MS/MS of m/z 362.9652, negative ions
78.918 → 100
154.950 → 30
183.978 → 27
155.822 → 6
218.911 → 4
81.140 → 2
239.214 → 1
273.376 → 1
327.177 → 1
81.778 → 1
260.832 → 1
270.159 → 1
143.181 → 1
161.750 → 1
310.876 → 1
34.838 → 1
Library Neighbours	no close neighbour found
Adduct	[M-H]-
Formula	C11H13BrN2O5S
Rdbe	6
Smiles	c1(S(=O)(=O)N(C)CC(=O)NC)ccc(C(=O)O)c(Br)c1
Instrument	Bruker timsTOF Pro 2
Collision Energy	40 eV
Ccs	183.5
